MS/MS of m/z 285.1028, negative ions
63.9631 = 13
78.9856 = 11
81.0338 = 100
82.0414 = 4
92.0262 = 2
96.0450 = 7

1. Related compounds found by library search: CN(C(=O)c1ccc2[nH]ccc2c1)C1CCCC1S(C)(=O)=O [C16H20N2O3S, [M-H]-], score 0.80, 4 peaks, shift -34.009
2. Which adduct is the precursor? [M-H]-
3. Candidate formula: C11H18N4O3S
4. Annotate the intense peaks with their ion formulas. 96.0450 C5H6NO-, 82.0414 C3H4N3-, 81.0338 C5H5O-, 78.9856 CH3O2S-, 63.9631 O2S-
5. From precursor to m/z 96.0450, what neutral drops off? C6H11N3O2S
6. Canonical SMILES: CC(C)n1ccc(NC(=O)NC2CCS(=O)(=O)C2)n1
7. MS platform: Bruker timsTOF Pro 2
8. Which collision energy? 60 eV
9. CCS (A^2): 173.2
